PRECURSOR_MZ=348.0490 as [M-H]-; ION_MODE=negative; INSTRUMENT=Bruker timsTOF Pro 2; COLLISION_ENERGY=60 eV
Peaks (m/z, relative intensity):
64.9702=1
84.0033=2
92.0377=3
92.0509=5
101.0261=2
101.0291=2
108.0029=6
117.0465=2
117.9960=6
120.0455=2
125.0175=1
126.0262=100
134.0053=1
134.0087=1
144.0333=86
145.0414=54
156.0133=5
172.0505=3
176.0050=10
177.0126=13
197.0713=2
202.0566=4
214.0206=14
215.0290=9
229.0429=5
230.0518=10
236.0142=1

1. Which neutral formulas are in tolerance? C15H15N3O3S2 (+2.3 ppm), C18H11F4NS (+4.1 ppm), C16H8FN7S (+4.8 ppm); 106 CHNOPSFCl formulas within 10 ppm
2. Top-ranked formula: C15H15N3O3S2
3. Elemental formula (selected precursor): C15H14N3O3S2-
4. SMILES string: C#CCNS(=O)(=O)c1cccc(C(=O)Nc2nc(C)c(C)s2)c1
